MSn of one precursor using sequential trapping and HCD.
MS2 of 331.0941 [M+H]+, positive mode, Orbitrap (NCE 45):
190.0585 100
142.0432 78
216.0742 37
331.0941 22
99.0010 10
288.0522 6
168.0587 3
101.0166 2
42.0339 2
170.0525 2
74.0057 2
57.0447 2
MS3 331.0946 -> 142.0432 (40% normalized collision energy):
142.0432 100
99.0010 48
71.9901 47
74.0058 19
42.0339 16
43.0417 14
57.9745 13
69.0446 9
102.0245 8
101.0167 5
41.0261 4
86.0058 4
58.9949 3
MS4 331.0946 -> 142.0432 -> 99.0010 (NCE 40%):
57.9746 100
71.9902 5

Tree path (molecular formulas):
C12H14F3N6S+ -(C7H6F3N3)-> C5H8N3S+ -(C2H5N)-> C3H3N2S+
Question: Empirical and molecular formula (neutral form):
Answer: C12H13F3N6S
Question: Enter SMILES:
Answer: Cc1nnc(N2CCN(c3nccc(C(F)(F)F)n3)CC2)s1
